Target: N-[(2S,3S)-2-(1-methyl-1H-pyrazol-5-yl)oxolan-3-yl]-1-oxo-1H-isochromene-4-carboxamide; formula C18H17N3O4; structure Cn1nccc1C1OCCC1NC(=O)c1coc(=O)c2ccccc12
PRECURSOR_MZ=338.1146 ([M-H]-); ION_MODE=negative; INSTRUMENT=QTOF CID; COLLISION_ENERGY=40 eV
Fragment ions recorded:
81.045 349 C4H5N2-
101.039 457 C8H5-
115.043 394 C8H5N-
116.050 786 C8H6N-
117.034 736 C8H5O-
144.046 266 C9H6NO-
145.029 229 C9H5O2-
154.066 164
161.024 582
182.060 280 C12H8NO-
184.077 176 C12H10NO-
186.019 999 C10H4NO3-
188.035 952 C10H6NO3-
225.043 142
294.124 317 C17H16N3O2-
338.114 991 C18H16N3O4-
